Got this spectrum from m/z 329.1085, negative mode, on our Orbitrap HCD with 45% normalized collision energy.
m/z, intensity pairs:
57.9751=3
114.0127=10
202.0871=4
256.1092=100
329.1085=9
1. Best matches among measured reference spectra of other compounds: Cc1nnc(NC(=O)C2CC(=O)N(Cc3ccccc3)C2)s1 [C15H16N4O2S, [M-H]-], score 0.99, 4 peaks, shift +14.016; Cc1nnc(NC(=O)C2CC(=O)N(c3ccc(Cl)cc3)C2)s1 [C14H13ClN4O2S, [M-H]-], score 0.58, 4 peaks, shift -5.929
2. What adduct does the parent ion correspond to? [M-H]-
3. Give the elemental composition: C16H18N4O2S
4. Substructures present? amide, lactam, benzene ring
5. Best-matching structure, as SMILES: Cc1nnc(NC(=O)C2CC(=O)N(C(C)c3ccccc3)C2)s1
